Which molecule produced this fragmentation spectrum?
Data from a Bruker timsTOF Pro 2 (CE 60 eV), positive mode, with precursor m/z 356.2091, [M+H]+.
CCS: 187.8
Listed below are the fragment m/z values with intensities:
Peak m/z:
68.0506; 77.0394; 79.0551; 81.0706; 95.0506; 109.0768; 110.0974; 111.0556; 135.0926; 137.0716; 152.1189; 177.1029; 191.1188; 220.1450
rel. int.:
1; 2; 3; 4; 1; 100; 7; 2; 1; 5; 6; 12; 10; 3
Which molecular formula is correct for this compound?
C19H25N5O2
Identify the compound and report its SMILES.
[nH]1nc(C)c(CC(=O)N2CC3CCCC3(c3nnc(C4CC4)o3)C2)c1C
